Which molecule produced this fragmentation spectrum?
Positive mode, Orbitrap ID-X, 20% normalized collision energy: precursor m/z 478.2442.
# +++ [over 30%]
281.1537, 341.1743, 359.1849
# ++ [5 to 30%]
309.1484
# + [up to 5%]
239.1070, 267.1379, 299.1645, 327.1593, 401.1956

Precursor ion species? [M+NH4]+
So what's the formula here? C25H32O8
Putative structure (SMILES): C1(OC(C)=O)C(=O)c2cc(C(C)C)cc(O)c2C2(C)C(OC(C)=O)CCC(C)(C(=O)OC)C12
